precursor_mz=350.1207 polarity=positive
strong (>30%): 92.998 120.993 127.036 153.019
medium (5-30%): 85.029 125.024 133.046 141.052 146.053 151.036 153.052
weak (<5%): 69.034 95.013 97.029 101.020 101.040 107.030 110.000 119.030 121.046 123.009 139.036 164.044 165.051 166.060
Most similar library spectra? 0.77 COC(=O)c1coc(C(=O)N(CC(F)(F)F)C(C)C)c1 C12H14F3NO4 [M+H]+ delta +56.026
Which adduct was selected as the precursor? [M+H]+
Determine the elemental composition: C18H17F2NO4
Annotate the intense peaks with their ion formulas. 153.052 C9H7F2+, 153.019 C7H5O4+, 151.036 C9H5F2+, 127.036 C7H5F2+, 85.029 C4H5O2+
Candidate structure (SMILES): COC(=O)c1coc(C(=O)N2CCC(c3ccc(F)c(F)c3)CC2)c1
Instrument: Bruker timsTOF Pro 2
Energy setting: 60 eV
CCS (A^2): 183.3
